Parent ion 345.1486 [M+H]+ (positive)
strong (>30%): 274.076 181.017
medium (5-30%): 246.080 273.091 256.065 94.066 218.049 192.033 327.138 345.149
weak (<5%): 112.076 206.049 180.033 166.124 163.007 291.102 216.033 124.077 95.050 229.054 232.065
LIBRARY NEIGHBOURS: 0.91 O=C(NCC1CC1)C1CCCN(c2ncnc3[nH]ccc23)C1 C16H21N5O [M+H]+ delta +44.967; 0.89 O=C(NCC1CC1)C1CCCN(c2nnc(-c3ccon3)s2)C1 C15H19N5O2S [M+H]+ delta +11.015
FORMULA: C18H21ClN4O
FRAGMENTS: 274.076 C14H13ClN3O+, 273.091 C14H14ClN4+, 246.080 C13H13ClN3+
GROUPS: amide; pyridine; piperidine; aryl chloride
SMILES: O=C(NCC1CC1)C1CCCN(c2ccc3cc(Cl)cnc3n2)C1
NAME: 1-(6-chloro-1,8-naphthyridin-2-yl)-N-(cyclopropylmethyl)piperidine-3-carboxamide
INSTRUMENT: Bruker timsTOF Pro 2
COLLISION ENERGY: 40 eV
CCS: 183.7
